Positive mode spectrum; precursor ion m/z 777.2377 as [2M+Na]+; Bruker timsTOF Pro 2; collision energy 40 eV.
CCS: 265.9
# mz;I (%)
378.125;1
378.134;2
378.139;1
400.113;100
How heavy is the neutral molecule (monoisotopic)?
377.1239
Deduce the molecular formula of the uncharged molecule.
C20H18F3NO3
Looking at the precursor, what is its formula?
C40H36F6N2NaO6+
Double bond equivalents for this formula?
11
